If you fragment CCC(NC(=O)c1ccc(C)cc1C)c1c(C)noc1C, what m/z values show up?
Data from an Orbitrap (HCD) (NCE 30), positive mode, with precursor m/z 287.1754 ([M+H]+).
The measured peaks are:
# m/z	I
43.0177	4
79.0539	3
81.0696	4
95.0727	6
96.0805	29
97.0646	6
107.0853	10
133.0647	58
138.0913	100
150.0913	20
230.1182	2
